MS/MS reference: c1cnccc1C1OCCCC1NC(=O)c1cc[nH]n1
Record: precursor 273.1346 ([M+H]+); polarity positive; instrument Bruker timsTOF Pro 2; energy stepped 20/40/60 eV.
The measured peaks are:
273.136 27
162.093 999
134.061 822
106.066 144
80.051 32
